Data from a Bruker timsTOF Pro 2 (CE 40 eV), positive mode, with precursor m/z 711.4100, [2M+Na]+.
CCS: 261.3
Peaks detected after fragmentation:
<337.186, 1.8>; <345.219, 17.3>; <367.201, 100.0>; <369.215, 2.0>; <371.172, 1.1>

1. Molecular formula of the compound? C20H28N2O3
2. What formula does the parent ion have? C40H56N4NaO6+
